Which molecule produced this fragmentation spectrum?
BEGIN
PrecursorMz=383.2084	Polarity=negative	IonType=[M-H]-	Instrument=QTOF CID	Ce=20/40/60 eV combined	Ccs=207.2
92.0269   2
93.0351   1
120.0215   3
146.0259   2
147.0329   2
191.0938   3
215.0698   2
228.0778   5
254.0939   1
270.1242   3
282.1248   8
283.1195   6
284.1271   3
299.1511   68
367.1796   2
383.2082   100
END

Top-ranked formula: C21H28N4O3. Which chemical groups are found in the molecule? amide; methoxy; benzene ring; piperidine; pyrazole. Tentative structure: COc1ccc(C(=O)Nc2c[nH]nc2C2CCCN(C(=O)CC(C)C)C2)cc1.
